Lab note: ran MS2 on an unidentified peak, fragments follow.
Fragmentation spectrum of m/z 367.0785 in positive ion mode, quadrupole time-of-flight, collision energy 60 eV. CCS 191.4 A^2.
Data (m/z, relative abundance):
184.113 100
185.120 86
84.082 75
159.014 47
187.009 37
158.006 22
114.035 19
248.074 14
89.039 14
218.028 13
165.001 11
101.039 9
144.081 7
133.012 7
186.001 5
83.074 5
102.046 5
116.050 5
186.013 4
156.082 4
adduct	[M+H]+
formula	C16H18N2O4S2
smiles	COC(=O)c1nc(-c2ccc(S(=O)(=O)N3CCCCC3)cc2)cs1
